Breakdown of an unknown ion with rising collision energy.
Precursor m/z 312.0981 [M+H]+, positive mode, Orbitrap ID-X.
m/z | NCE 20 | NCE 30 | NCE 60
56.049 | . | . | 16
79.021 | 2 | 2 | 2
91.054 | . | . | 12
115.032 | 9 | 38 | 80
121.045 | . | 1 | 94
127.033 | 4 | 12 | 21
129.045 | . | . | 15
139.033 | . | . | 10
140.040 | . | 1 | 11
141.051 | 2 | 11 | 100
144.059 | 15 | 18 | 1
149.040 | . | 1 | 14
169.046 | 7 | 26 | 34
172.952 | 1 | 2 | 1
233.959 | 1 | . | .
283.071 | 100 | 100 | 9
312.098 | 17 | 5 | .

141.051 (C8H7F2+) becomes the base peak at high energy, while 283.071 (C13H13F2N2OS+) holds that role at low energy.
Which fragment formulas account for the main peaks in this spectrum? 283.071 C13H13F2N2OS+, 169.046 C9H7F2O+, 149.040 C9H6FO+, 144.059 C5H10N3S+, 141.051 C8H7F2+, 140.040 C6H8N2S+, 127.033 C5H7N2S+, 121.045 C8H6F+
MolecularFormula: C14H15F2N3OS
Structure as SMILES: NCCc1c[nH]c(=S)n1C1COc2c(F)cc(F)cc2C1
Name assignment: Etamicastat
